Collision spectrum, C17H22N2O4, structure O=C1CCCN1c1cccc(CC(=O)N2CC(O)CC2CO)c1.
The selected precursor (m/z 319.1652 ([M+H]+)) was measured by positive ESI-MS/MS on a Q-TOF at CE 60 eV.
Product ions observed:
(174.092,1000) C11H12NO+, (119.074,812) C8H9N+, (146.097,768) C10H12N+, (91.055,692) C7H7+, (118.067,539) C8H8N+, (131.074,365) C9H9N+, (100.076,324) C5H10NO+, (82.066,318) C5H8N+
